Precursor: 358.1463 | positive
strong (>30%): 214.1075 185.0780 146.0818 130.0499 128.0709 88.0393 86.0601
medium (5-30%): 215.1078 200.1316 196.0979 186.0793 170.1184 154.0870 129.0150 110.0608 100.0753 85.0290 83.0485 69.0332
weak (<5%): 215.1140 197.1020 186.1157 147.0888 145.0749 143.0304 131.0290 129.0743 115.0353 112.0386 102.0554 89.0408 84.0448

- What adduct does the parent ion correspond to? [M+H]+
- Formulas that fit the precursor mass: C17H21F2NO5 (+0.7 ppm), C12H19N7O6 (-1.8 ppm), C12H24FN3O6S (+5.7 ppm), C14H29FNO2PS2 (+8.1 ppm); 70 CHNOPSFCl formulas within 10 ppm
- What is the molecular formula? C17H21F2NO5
- Deduce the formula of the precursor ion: C17H22F2NO5+
- For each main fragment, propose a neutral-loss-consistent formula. 214.1075 C10H16NO4+; 146.0818 C6H12NO3+; 128.0709 C6H10NO2+; 88.0393 C3H6NO2+; 86.0601 C4H8NO+
- What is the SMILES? CC(C)C(Oc1ccc(F)cc1F)C(=O)N1CCOC(CC(=O)O)C1
- Name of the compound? 2-{4-[2-(2,4-difluorophenoxy)-3-methylbutanoyl]morpholin-2-yl}acetic acid
- MS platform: Bruker timsTOF Pro 2
- Collision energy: 40 eV
- CCS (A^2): 175.2
